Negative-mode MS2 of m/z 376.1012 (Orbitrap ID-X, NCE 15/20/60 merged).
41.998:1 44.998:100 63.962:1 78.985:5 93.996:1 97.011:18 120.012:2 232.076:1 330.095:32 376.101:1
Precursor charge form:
[M+HCOO]-
Monoisotopic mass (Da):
331.1024
Formulas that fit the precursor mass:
C15H16F3NO4 (-0.4 ppm), C13H21N3O3S2 (+1.7 ppm), C10H19F2N3O5S (+5.0 ppm); 35 CHNOPSFCl formulas within 5 ppm
Elemental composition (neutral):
C13H21N3O3S2
Peak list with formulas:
330.095 C13H20N3O3S2-; 97.011 C5H5S-; 78.985 CH3O2S-
Which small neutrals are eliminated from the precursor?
CH2O2 (formic acid from the adduct) to 330.095
Functional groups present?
amide; tertiary amine; sulfonamide; piperazine; thiophene
Please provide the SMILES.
Cc1csc(C(=O)NCCN2CCN(S(C)(=O)=O)CC2)c1
